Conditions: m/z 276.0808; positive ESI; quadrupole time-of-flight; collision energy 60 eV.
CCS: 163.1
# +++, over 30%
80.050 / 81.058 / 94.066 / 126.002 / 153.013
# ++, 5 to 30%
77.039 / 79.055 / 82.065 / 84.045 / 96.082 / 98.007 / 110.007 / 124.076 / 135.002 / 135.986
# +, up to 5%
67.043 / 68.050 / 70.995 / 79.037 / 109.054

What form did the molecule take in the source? [M+H]+. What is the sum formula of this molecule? C13H13N3O2S. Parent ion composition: C13H14N3O2S+. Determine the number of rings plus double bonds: 9. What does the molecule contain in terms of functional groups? thiophene, pyrimidine. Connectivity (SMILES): CC(C)c1cnc(Cn2cnc3ccsc3c2=O)o1.
